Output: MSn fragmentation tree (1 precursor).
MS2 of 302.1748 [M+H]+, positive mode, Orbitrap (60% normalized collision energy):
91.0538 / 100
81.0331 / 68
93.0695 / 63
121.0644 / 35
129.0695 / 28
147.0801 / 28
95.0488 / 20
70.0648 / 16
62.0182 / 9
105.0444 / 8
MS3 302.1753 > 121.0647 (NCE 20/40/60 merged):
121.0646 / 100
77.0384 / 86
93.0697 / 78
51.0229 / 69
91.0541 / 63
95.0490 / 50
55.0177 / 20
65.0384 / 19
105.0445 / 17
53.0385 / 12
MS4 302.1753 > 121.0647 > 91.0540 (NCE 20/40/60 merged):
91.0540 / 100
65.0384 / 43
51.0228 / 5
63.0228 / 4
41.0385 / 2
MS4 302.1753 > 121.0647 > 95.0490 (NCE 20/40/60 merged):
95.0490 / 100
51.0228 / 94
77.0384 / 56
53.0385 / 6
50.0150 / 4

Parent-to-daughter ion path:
C18H24NO3+ -(C10H15NO2)-> C8H9O+ -(CH2O)-> C7H7+
C18H24NO3+ -(C10H15NO2)-> C8H9O+ -(C2H2)-> C6H7O+
Question: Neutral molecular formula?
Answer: C18H23NO3
Question: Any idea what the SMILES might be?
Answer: CC(O)(CNC(=O)CCCc1ccccc1)Cc1ccco1
